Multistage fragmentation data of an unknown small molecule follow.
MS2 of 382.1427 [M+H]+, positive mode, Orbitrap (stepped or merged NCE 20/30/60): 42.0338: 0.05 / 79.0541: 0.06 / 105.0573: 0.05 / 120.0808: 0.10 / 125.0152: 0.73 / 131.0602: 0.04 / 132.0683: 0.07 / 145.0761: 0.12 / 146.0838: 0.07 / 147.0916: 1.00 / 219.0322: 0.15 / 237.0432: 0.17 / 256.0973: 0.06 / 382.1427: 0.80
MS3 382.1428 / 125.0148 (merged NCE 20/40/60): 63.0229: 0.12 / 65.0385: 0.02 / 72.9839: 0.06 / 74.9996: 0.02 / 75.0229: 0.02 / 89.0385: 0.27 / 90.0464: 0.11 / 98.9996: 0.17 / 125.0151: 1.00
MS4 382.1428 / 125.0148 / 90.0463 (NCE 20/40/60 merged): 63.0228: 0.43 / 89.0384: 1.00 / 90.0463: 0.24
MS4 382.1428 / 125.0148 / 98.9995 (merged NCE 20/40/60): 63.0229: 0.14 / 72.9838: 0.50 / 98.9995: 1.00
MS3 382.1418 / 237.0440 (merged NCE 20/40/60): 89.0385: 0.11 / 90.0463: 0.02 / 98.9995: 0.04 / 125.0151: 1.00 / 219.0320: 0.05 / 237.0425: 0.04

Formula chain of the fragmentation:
C20H21ClN5O+, minus C13H15N5O gives C7H6Cl+, minus Cl gives C7H6+
C20H21ClN5O+, minus C13H15N5O gives C7H6Cl+, minus C2H2 gives C5H4Cl+
Proposed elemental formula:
C20H20ClN5O
Structure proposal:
CN(C)c1ccc(C=NNC(=O)c2ccn(Cc3ccc(Cl)cc3)n2)cc1
